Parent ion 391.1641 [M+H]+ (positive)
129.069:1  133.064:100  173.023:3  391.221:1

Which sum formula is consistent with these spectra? C23H22N2O4. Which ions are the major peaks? 133.064 C9H9O+. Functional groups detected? amide, benzene ring, piperazine. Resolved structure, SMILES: CCc1ccc(C(=O)N2CCN(C(=O)c3coc(=O)c4ccccc34)CC2)cc1. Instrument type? Orbitrap ID-X. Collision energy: 20% (normalized).
